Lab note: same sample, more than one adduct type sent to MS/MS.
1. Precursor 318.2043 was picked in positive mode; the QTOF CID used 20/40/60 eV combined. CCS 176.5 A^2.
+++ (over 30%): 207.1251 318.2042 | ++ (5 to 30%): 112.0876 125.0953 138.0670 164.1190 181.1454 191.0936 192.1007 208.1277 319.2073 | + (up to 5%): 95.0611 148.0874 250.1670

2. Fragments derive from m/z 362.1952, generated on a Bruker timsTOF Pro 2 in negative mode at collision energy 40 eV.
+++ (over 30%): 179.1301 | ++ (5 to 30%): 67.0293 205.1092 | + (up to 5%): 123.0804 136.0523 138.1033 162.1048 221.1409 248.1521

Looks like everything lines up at 317.1970 from 318.2043 as [M+H]+, 317.1970 from 362.1952 as [M+HCOO]- neutral.
Q: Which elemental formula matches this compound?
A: C15H23N7O
Q: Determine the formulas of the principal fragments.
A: from the [M+H]+ precursor, 207.1251 C10H15N4O+; 191.0936 C9H11N4O+; 181.1454 C9H17N4+; 164.1190 C9H14N3+; 138.0670 C6H8N3O+
Q: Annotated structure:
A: C(CNC(=O)NC1CCc2nc(C(C)C)nn2C1)n1cccn1
Q: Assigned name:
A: 3-[2-(propan-2-yl)-5H,6H,7H,8H-[1,2,4]triazolo[1,5-a]pyridin-6-yl]-1-[2-(1H-pyrazol-1-yl)ethyl]urea
